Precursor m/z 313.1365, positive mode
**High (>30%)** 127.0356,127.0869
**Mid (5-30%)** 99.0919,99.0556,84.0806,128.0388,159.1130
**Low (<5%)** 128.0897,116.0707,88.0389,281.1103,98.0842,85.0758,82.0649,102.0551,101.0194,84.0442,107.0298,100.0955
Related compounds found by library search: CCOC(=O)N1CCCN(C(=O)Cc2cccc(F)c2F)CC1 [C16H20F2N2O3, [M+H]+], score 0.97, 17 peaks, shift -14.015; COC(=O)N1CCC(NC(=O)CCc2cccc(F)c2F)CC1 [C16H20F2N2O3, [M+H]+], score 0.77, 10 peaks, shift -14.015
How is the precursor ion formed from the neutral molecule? [M+H]+
Q: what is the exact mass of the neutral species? 312.1285
Molecular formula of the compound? C15H18F2N2O3
Annotated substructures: amide, methoxy, carbamate, benzene ring, aryl fluoride
Which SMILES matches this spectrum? COC(=O)N1CCCN(C(=O)Cc2cc(F)ccc2F)CC1
MS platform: Bruker timsTOF Pro 2
Which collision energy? 40 eV
Collision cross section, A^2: 163.3
